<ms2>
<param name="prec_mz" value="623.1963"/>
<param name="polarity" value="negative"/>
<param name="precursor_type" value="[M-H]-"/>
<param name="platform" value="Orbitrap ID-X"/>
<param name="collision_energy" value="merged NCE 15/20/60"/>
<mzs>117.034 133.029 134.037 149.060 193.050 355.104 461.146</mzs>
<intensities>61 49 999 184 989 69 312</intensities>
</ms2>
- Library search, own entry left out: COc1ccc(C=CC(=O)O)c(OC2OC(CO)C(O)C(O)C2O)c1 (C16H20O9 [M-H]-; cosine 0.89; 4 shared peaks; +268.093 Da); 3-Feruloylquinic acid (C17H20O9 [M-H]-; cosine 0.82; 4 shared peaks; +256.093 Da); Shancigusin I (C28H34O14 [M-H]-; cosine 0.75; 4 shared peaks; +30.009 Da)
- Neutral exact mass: 624.2054
- From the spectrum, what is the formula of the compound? C29H36O15
- Fragment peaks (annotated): 193.050 C10H9O4-; 149.060 C9H9O2-; 134.037 C8H6O2-; 133.029 C8H5O2-; 117.034 C8H5O-
- Degrees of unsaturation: 12
- Functional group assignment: ester; alcohol; methoxy; glycoside; benzene ring
- Name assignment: Bletilloside A
- Structural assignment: COc1cc(C=CC(=O)OCc2ccc(OC3OC(CO)C(O)C(O)C3O)cc2)ccc1OC1OC(CO)C(O)C(O)C1O
